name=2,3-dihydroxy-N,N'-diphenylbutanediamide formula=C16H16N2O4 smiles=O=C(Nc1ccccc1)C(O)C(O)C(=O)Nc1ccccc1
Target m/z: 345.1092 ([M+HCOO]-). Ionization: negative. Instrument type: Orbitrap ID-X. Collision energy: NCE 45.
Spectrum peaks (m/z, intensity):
```text
pico 59.0133 intens. 27
pico 87.0080 intens. 7
pico 92.0500 intens. 25
pico 120.0449 intens. 5
pico 132.0447 intens. 5
pico 148.0397 intens. 100
pico 150.0553 intens. 6
pico 159.0670 intens. 3
pico 162.0553 intens. 34
pico 178.0502 intens. 16
```
